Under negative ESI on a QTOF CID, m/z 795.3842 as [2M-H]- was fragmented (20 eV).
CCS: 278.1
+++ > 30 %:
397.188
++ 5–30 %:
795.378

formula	C21H26N4O4
fragments	397.188 C21H25N4O4-
rdbe	11
